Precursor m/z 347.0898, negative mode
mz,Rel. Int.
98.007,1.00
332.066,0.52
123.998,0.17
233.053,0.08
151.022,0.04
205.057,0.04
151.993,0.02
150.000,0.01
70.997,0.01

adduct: [M-H]-
formula: C17H20N2O2S2
fragments: 332.066 C16H16N2O2S2-, 233.053 C12H11NO2S-, 205.057 C11H11NOS-, 151.022 C8H7OS-, 123.998 C6H4OS-, 98.007 C4H4NS-
groups: amide; benzene ring; thiazole
smiles: Cc1csc(C2(NC(=O)c3ccc(S(C)=O)cc3)CCCC2)n1
instrument: Bruker timsTOF Pro 2
collision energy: 40 eV
ccs: 189.2
